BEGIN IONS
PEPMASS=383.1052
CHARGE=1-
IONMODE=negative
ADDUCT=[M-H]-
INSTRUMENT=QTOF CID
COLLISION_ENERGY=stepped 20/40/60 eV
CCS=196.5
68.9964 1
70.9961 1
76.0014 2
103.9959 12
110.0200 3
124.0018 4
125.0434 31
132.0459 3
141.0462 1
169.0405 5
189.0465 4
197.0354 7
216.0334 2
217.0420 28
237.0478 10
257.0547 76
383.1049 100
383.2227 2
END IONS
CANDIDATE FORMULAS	C18H19F3N2O2S (+1.4 ppm), C14H21N6O3PS (-2.3 ppm), C15H18ClF5N4 (-4.0 ppm), C18H25ClN2OS2 (+7.3 ppm); 161 CHNOPSFCl formulas within 10 ppm
FORMULA	C18H19F3N2O2S
FRAGMENTS	257.0547 C11H8F3N2O2-; 237.0478 C11H7F2N2O2-; 217.0420 C11H6FN2O2-; 189.0465 C10H6FN2O-; 169.0405 C10H5N2O-; 125.0434 C7H9S-; 124.0018 C3HF3NO-; 103.9959 C3F2NO-
GROUPS	amide, benzene ring, thiophene, trifluoromethyl
SMILES	CCc1sc(C(=O)Nc2cc(C(=O)NCC(F)(F)F)ccc2C)cc1C
NAME	5-ethyl-4-methyl-N-{2-methyl-5-[(2,2,2-trifluoroethyl)carbamoyl]phenyl}thiophene-2-carboxamide
